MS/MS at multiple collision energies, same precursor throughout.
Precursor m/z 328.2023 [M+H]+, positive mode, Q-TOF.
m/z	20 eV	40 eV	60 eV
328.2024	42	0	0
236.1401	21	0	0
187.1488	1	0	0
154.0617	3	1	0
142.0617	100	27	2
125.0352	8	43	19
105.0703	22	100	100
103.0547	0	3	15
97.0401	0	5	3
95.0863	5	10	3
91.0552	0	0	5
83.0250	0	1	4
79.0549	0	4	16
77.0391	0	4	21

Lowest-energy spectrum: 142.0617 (C5H8N3O2+) on top. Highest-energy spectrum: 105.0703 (C8H9+) on top.
FRAGMENTS	236.1401 C12H18N3O2+; 142.0617 C5H8N3O2+; 125.0352 C5H5N2O2+; 105.0703 C8H9+; 103.0547 C8H7+; 79.0549 C6H7+; 77.0391 C6H5+
FORMULA	C19H25N3O2
SMILES	Cc1nnc(CC(=O)NCC2(c3ccccc3C)CCCCC2)o1
